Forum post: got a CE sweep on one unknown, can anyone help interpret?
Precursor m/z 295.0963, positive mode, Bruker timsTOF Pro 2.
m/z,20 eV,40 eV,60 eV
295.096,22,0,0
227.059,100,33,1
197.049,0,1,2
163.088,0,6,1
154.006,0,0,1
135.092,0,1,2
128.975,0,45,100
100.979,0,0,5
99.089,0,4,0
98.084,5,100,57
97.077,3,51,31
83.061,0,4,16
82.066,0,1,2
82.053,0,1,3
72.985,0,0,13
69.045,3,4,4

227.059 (C10H12ClN2O2+) is most intense at low collision energy but is overtaken by 128.975 (C5H2ClO2+) at high collision energy.
Which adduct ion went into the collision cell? [M+H]+. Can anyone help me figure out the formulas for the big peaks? 227.059 C10H12ClN2O2+, 128.975 C5H2ClO2+, 98.084 C5H10N2+, 97.077 C5H9N2+, 83.061 C4H7N2+, 72.985 C3H2Cl+. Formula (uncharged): C13H15ClN4O2. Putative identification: 4-(5-chlorofuran-2-carbonyl)-2-(1H-imidazol-2-yl)-1-methylpiperazine. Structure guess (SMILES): CN1CCN(C(=O)c2ccc(Cl)o2)CC1c1ncc[nH]1.
